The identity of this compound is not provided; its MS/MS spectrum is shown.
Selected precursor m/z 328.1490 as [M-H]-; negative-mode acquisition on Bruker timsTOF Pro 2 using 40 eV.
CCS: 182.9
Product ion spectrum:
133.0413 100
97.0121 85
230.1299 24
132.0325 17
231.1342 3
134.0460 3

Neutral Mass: 329.1562
Precursor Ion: C18H22N3OS-
Fragments: 230.1299 C13H16N3O-; 133.0413 C7H5N2O-; 97.0121 C5H5S-
Formula: C18H23N3OS
Rdbe: 9
Groups: amide, tertiary amine, aniline nitrogen, benzene ring, piperidine, thiophene
Smiles: Cc1ccc(C(=O)Nc2ccccc2NC2CCN(C)CC2)s1
